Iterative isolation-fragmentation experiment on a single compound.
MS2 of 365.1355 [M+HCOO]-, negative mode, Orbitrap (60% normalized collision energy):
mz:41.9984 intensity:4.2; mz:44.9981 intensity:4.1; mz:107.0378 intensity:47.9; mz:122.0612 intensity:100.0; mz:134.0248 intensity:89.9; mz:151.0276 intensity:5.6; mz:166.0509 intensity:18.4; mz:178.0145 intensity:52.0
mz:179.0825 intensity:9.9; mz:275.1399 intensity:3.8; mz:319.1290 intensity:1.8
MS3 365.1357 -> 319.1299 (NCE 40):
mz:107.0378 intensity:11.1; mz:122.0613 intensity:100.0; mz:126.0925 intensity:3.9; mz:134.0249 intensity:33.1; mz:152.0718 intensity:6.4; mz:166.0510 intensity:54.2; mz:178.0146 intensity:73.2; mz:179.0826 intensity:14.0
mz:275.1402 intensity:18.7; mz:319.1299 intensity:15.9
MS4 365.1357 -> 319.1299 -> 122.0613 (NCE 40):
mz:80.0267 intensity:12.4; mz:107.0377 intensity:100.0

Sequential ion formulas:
C17H21N2O7- -(CH2O2)-> C16H19N2O5- -(C9H11NO4)-> C7H8NO-
Q: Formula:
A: C16H20N2O5
Q: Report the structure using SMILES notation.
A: COc1cc(NC(=O)CN2CCCCCC2=O)ccc1C(=O)O
